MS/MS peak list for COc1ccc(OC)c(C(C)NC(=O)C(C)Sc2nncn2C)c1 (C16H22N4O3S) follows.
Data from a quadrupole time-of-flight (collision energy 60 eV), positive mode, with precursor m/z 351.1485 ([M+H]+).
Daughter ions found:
#Product m/z;intensity;annotation
165.091;0.071;C10H13O2+
150.068;1.000;
142.044;0.122;C5H8N3S+
135.081;0.021;C9H11O+
135.045;0.990;C8H7O2+
133.066;0.029;C9H9O+
120.057;0.126;
119.049;0.034;C8H7O+
118.042;0.026;
116.028;0.141;C3H6N3S+
107.049;0.125;C7H7O+
105.070;0.411;C8H9+
103.055;0.330;C8H7+
91.054;0.110;C7H7+
90.046;0.022;C7H6+
79.054;0.338;C6H7+
77.039;0.313;C6H5+
CCS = 186.3
